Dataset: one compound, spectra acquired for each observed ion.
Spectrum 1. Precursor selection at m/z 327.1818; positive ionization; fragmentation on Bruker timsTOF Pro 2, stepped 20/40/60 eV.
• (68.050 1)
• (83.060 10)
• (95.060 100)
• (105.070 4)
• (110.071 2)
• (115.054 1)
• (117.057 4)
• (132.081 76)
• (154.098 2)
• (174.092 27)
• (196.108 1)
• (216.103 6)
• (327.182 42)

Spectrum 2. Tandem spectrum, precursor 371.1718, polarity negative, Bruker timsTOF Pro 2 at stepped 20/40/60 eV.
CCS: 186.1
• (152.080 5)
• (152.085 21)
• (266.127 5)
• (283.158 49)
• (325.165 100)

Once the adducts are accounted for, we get 326.1745 from 327.1818 as [M+H]+, 326.1736 from 371.1718 as [M+HCOO]-.
formula	C18H22N4O2
fragments	from the [M+H]+ precursor, 216.103 C13H14NO2+; 174.092 C11H12NO+; 132.081 C9H10N+; 95.060 C5H7N2+; 83.060 C4H7N2+
smiles	CC(=O)N1CCc2ccccc2C1CC(=O)NCc1cncn1C
name	2-(2-acetyl-1,2,3,4-tetrahydroisoquinolin-1-yl)-N-[(1-methyl-1H-imidazol-5-yl)methyl]acetamide
